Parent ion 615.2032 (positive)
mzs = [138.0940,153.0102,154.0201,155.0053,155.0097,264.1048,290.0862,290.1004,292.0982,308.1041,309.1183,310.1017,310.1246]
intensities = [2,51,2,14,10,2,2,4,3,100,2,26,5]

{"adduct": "[2M+H]+", "formula": "C16H18ClNO3", "fragments": "308.1041 C16H19ClNO3+, 153.0102 C8H6ClO+", "smiles": "C1CN(C(=O)c2ccc(Cl)cc2C)CCC12CC2C(=O)O", "name": "6-(4-chloro-2-methylbenzoyl)-6-azaspiro[2.5]octane-1-carboxylic acid", "instrument": "Bruker timsTOF Pro 2", "collision_energy": "20/40/60 eV combined"}
